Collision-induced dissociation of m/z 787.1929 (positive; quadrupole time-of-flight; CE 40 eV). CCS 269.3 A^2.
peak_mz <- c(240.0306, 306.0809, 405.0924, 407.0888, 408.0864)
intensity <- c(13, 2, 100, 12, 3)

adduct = [2M+Na]+
formula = C17H22N2O4S2
fragments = 240.0306 C8H11NNaO4S+
groups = methoxy, sulfonamide, benzene ring, thiazole
smiles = COc1ccc(S(=O)(=O)NC2(c3nc(C)cs3)CCCC2)cc1OC
